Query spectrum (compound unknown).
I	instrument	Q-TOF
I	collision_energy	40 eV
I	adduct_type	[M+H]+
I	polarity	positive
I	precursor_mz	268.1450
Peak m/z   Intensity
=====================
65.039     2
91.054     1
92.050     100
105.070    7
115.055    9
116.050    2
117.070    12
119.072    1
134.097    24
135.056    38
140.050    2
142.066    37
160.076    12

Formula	C16H17N3O
Smiles	O=C(NCc1ccccn1)N1CCc2ccccc2C1
Name	N-[(pyridin-2-yl)methyl]-1,2,3,4-tetrahydroisoquinoline-2-carboxamide
